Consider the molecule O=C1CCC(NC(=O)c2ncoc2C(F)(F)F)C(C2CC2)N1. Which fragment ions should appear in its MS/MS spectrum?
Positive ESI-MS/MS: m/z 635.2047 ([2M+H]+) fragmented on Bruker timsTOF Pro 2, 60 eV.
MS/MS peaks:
77.040 9
93.071 49
110.097 15
111.081 27
121.066 31
138.092 100
139.077 16
